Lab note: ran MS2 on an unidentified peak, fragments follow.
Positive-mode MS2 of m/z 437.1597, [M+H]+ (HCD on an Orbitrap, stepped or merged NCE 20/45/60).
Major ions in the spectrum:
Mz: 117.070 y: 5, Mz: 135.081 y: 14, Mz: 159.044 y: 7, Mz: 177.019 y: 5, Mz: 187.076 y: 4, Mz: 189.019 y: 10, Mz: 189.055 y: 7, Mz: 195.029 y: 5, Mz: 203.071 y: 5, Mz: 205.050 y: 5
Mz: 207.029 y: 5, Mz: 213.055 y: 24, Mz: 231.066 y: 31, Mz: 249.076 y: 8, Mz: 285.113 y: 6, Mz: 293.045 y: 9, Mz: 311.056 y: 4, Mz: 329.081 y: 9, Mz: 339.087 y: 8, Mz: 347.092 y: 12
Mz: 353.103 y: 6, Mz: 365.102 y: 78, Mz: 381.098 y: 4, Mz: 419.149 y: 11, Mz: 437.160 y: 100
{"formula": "C25H24O7", "smiles": "CC(C)=CCc1c2c(c(O)c3c1OC1Oc4cc(O)ccc4C1(O)C3=O)C=CC(C)(C)O2", "name": "Erysenegalensein J", "reported_from": "Erythrina senegalensis"}
